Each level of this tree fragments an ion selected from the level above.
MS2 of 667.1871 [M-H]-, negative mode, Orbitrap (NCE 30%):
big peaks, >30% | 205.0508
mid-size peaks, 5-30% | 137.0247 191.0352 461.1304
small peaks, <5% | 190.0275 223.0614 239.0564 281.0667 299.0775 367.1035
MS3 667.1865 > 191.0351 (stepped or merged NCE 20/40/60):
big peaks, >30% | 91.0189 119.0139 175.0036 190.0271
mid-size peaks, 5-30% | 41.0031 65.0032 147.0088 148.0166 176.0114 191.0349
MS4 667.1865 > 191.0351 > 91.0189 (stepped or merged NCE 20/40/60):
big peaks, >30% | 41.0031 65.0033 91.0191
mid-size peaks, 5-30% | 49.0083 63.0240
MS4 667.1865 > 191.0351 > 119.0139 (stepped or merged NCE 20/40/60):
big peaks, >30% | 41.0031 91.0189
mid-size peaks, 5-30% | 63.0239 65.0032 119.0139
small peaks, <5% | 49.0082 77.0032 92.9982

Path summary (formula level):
C30H35O17- -(C20H28O13)-> C10H7O4- -(C4H4O3)-> C6H3O-
C30H35O17- -(C20H28O13)-> C10H7O4- -(C3H4O2)-> C7H3O2-
So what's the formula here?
C30H36O17
Which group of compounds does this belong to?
Phenylpropanoids and polyketides > Cinnamic acids and derivatives
Connectivity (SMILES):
COc1cc(C=CC(=O)OC2C(O)C(CO)OC2(CO)OC2OC(COC(=O)c3ccc(O)cc3)C(O)C(O)C2O)cc(OC)c1O
Assigned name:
Tenuifoliside B
Which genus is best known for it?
Polygala
